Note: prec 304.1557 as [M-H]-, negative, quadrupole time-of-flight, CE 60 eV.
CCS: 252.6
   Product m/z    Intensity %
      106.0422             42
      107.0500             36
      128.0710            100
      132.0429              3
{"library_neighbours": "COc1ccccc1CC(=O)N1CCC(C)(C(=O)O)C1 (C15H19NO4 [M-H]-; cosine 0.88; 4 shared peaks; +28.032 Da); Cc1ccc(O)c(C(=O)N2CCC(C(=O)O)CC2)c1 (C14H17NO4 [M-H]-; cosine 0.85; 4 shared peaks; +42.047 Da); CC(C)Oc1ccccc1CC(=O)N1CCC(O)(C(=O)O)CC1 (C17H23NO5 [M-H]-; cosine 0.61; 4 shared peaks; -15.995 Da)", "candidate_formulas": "C17H23NO4 (+0.9 ppm), C12H24ClN5O2 (+3.7 ppm), C15H28FNS2 (-5.7 ppm), C10H20FN7O3 (+5.9 ppm); 18 CHNOPSFCl formulas within 10 ppm", "formula": "C17H23NO4", "fragments": "128.0710 C6H10NO2-, 107.0500 C7H7O-, 106.0422 C7H6O-", "smiles": "CC(C)Oc1ccccc1CC(=O)N1CCC(C)(C(=O)O)C1", "name": "3-methyl-1-{2-[2-(propan-2-yloxy)phenyl]acetyl}pyrrolidine-3-carboxylic acid"}
